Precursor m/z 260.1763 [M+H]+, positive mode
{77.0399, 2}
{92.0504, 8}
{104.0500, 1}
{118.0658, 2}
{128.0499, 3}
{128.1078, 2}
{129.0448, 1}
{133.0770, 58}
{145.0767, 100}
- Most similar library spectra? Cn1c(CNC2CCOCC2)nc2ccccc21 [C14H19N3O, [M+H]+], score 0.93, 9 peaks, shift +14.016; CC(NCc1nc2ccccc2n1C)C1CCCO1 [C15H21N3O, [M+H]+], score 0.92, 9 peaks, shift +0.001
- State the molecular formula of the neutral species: C15H21N3O
- Assign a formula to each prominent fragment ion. 145.0767 C9H9N2+; 133.0770 C8H9N2+; 128.0499 C9H6N+
- What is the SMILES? n1c(CNCC2CCCOC2)n(C)c2ccccc12
- Instrument: Bruker timsTOF Pro 2
- Collision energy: 40 eV
- Collision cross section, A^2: 158.3
